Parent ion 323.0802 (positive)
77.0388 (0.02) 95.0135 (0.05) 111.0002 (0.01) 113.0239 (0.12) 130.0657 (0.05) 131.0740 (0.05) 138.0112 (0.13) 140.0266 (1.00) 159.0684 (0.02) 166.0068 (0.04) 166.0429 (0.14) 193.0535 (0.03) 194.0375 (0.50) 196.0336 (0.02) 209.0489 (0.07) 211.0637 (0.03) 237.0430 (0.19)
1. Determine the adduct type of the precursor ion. [M+H]+
2. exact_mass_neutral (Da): 322.0720
3. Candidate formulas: C11H16F2N4OS2 (-1.4 ppm), C15H15ClN2O4 (+2.8 ppm), C12H12FN6O2P (-4.4 ppm), C14H10N8S (-6.2 ppm); 87 CHNOPSFCl formulas within 10 ppm
4. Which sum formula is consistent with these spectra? C15H15ClN2O4
5. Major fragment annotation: 237.0430 C11H10ClN2O2+; 194.0375 C10H9ClNO+; 140.0266 C7H7ClN+
6. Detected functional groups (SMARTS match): carboxylic acid; amide; lactam; benzene ring; aryl chloride
7. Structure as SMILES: O=C1C(NC(=O)C2(C(=O)O)CC2)CCN1c1ccccc1Cl
8. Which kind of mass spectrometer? Bruker timsTOF Pro 2
9. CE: 40 eV
10. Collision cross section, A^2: 169.8
